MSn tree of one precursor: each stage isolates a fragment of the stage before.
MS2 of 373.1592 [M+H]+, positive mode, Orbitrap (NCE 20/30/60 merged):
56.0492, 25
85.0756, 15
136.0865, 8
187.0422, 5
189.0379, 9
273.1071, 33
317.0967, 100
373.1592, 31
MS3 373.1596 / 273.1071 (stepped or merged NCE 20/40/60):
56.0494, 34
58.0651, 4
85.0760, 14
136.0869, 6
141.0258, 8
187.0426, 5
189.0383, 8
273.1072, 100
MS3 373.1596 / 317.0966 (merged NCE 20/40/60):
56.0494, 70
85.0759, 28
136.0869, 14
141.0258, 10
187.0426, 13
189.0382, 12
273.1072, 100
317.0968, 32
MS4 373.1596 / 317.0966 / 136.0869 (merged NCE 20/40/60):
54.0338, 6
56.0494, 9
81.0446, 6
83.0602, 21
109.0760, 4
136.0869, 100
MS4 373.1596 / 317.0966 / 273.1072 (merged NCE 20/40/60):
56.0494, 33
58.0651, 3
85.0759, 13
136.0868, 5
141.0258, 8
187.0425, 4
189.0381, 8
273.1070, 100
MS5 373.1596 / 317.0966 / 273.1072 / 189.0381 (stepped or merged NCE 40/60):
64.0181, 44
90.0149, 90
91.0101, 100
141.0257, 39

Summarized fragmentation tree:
C15H20F3N6O2+, minus C5H8O2 gives C10H12F3N6+
C15H20F3N6O2+, minus C4H8 gives C11H12F3N6O2+, minus CO2 gives C10H12F3N6+, minus C4H8N2 gives C6H4F3N4+
Formula: C15H19F3N6O2
Smiles: CC(C)(C)OC(=O)N1CCN(c2ccc3nnc(C(F)(F)F)n3n2)CC1
Name: tert-butyl 4-[3-(trifluoromethyl)-[1,2,4]triazolo[4,3-b]pyridazin-6-yl]piperazine-1-carboxylate
